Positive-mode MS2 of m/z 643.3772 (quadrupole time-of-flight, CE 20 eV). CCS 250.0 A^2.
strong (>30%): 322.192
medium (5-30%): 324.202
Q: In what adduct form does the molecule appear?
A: [2M+H]+
Q: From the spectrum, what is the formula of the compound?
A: C20H23N3O
Q: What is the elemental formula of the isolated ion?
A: C40H47N6O2+
Q: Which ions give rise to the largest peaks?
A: 322.192 C20H24N3O+
